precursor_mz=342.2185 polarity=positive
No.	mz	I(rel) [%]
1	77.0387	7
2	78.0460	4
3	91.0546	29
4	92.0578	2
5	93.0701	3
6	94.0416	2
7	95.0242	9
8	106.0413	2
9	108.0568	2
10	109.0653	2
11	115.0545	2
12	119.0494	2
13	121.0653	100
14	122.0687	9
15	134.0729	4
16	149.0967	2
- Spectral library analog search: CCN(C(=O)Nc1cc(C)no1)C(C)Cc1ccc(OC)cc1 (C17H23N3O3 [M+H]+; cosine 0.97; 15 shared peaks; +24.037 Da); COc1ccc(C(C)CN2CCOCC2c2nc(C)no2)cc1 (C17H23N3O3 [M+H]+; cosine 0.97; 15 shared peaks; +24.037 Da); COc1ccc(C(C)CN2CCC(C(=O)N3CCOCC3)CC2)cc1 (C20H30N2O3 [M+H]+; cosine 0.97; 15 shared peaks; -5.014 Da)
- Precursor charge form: [M+H]+
- Write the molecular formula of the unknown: C20H27N3O2
- List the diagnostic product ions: 121.0653 = methoxybenzyl, 91.0546 = benzyl/tropylium, 77.0387 = phenyl
- SMILES: COc1ccc(CC(C)N(C)C(=O)c2ccnn2C2CCCC2)cc1
- Instrument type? Bruker timsTOF Pro 2
- Energy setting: 60 eV
- Collision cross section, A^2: 177.7
